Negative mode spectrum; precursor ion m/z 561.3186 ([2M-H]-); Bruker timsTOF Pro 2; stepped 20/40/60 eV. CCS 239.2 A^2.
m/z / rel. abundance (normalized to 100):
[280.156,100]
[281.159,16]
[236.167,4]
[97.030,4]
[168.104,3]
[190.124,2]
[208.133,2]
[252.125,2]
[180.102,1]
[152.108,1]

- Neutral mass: 281.1627
- Give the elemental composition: C15H23NO4
- Detected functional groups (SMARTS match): carboxylic acid, amide
- Enter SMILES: CCOC1(C(=O)NC2CC3CC(C(=O)O)CC32)CCC1
